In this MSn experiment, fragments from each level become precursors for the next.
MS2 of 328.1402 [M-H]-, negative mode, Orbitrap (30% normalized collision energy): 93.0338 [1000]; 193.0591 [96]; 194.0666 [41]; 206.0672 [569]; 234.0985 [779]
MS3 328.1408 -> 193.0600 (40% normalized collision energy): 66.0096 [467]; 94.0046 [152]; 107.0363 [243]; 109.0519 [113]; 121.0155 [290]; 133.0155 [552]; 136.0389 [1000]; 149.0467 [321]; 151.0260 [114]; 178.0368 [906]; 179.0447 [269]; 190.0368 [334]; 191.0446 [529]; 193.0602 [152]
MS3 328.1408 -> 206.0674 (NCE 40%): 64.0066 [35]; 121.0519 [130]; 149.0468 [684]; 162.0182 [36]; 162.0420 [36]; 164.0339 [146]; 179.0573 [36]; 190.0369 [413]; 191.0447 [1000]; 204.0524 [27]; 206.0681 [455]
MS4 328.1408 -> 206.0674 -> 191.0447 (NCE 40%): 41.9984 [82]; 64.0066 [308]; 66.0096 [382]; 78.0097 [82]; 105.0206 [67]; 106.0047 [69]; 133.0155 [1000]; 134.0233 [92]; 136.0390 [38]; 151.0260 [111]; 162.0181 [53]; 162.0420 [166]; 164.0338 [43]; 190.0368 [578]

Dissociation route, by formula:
C16H18N5O3- -(C9H11O)-> C7H7N5O2-
C16H18N5O3- -(C8H10O)-> C8H8N5O2- -(CH3)-> C7H5N5O2-
formula	C16H19N5O3
smiles	Cn1c(=O)c2c(nc(N)n2CCCOc2ccccc2)n(C)c1=O
